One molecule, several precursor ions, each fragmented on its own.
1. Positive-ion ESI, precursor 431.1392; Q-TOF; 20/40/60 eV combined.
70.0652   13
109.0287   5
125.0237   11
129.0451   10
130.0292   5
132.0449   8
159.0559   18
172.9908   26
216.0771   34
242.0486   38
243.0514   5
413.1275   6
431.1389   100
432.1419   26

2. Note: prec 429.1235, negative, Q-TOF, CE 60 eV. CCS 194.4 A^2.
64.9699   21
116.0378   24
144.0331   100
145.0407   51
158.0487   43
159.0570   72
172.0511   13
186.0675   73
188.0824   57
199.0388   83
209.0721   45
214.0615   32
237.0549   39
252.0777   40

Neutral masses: 430.1319 from 431.1392 as [M+H]+; 430.1308 from 429.1235 as [M-H]-.
Predicted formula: C20H22N4O5S. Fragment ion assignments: from the [M-H]- precursor, 252.0777 C14H10N3O2-; 188.0824 C10H10N3O-; 186.0675 C10H8N3O-; 159.0570 C9H7N2O-; 145.0407 C8H5N2O-. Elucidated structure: Cc1oc(C(=O)N(C)Cc2nc3ccccc3c(=O)[nH]2)cc1S(=O)(=O)N1CCCC1.
